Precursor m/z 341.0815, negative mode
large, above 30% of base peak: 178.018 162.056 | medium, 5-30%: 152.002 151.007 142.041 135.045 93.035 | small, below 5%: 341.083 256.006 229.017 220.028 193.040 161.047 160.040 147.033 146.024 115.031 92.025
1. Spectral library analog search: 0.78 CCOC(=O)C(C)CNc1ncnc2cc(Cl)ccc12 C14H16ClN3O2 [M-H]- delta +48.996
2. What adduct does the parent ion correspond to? [M-H]-
3. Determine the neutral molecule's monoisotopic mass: 342.0884
4. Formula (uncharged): C17H15ClN4O2
5. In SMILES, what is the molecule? N#Cc1nc(N2CCN(C(=O)c3cccc(O)c3)CC2)ccc1Cl
6. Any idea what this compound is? 3-chloro-6-[4-(3-hydroxybenzoyl)piperazin-1-yl]pyridine-2-carbonitrile
7. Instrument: Bruker timsTOF Pro 2
8. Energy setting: 40 eV
9. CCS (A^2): 189.7
